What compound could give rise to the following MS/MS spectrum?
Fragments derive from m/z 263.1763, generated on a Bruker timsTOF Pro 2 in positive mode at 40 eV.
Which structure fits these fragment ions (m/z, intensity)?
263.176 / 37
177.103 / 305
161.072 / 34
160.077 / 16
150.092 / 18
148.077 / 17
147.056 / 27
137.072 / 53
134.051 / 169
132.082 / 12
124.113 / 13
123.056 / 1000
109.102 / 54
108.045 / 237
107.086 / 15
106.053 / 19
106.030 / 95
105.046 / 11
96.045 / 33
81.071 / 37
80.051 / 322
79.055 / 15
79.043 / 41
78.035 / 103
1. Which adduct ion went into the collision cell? [M+H]+
2. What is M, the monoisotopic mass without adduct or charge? 262.1681
3. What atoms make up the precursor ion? C15H23N2O2+
4. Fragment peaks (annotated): 177.103 C10H13N2O+, 123.056 C6H7N2O+, 108.045 C6H6NO+, 80.051 C5H6N+, 78.035 C5H4N+
5. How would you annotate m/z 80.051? C5H6N+
6. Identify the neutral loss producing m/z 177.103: C5H10O
7. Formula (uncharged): C15H22N2O2
8. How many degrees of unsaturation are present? 6
9. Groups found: amide; methoxy; pyridine
10. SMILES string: COC1C(C)(C)C(NC(=O)c2cccnc2)C1(C)C
